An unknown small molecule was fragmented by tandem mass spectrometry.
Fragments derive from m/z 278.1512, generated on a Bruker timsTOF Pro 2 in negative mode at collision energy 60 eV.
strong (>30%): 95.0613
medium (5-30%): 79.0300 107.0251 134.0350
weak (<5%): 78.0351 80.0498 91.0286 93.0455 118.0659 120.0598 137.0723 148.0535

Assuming [M-H]-, what neutral mass results? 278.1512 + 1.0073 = 279.1585 Da.
formula_candidates=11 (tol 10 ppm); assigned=C14H21N3O3; error=+0.7 ppm; rdbe=6
Annotated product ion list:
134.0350 C6H4N3O-, loss of C8H16O2
107.0251 C5H3N2O-, loss of C9H17NO2
95.0613 C5H7N2-, loss of C9H13NO3
91.0286 C5H3N2-, loss of C9H17NO3
79.0300 C4H3N2-, loss of C10H17NO3
The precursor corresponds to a C14H21N3O3 species with structure N(C(=O)c1n[nH]c(C)c1C)C1CC(O)C12CCOCC2.
